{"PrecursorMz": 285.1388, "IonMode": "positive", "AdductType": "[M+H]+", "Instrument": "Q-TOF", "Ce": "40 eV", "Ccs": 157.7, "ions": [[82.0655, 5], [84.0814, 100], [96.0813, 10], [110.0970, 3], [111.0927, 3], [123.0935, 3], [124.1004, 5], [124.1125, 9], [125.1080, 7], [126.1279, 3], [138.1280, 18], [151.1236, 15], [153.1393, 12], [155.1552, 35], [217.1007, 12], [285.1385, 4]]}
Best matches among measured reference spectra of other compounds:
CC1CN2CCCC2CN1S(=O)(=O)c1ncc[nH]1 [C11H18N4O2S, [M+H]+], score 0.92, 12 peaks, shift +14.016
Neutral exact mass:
284.1307
Possible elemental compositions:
C12H20N4O2S (+2.9 ppm), C7H21ClN8S (+5.9 ppm), C13H21N2O3P (+9.0 ppm), C16H22ClFO (-9.8 ppm); 26 CHNOPSFCl formulas within 10 ppm
MolecularFormula:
C12H20N4O2S
Q: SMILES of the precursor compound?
CCC1CN2CCCC2CN1S(=O)(=O)c1ncc[nH]1
